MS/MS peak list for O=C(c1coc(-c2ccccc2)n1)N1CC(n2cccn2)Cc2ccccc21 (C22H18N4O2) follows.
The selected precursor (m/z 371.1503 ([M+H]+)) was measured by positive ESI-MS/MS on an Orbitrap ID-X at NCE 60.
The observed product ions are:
<105.0336, 10>|<116.0496, 100> "C8H6N+"|<117.0574, 10> "C8H7N+"|<130.0653, 17> "C9H8N+"|<132.0809, 38> "C9H10N+"|<144.0447, 6> "C9H6NO+"|<162.0552, 29>|<190.0502, 35>
